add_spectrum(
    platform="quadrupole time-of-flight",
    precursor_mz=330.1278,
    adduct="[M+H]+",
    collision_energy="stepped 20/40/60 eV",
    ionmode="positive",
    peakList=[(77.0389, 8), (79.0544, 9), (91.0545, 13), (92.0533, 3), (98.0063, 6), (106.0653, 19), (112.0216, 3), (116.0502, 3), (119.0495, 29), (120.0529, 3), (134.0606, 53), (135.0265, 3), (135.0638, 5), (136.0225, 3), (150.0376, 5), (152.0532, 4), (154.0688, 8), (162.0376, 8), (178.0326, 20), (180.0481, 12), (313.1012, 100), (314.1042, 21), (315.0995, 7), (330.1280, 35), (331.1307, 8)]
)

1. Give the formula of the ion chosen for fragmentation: C17H20N3O2S+
2. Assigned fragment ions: 313.1012 C17H17N2O2S+, 178.0326 C9H8NOS+, 134.0606 C8H8NO+, 119.0495 C8H7O+, 106.0653 C7H8N+
3. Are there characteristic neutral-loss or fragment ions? 91.0545 = benzyl/tropylium; 77.0389 = phenyl
4. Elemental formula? C17H19N3O2S
5. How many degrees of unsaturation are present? 10
6. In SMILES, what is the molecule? NC(=O)c1cccc(CNC(=O)c2scnc2C2CCCC2)c1
